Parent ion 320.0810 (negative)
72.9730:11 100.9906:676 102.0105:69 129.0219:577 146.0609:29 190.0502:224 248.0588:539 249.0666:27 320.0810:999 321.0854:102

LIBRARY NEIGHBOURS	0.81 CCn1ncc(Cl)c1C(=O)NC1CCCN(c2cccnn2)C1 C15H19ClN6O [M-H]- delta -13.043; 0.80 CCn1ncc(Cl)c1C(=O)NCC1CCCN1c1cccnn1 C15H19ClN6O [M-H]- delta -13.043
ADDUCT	[M-H]-
CANDIDATE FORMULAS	C15H16ClN3O3 (+0.8 ppm), C14H21Cl2NO3 (-4.9 ppm), C13H13ClFN7 (-6.9 ppm); 67 CHNOPSFCl formulas within 10 ppm
FORMULA	C15H16ClN3O3
FRAGMENTS	248.0588 C12H11ClN3O-; 129.0219 C5H6ClN2-; 100.9906 C3H2ClN2-
SMILES	C(C)n1ncc(Cl)c1C(=O)NCCc1ccc(C(=O)O)cc1
INSTRUMENT	Bruker timsTOF Pro 2
COLLISION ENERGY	20 eV
CCS	196.2
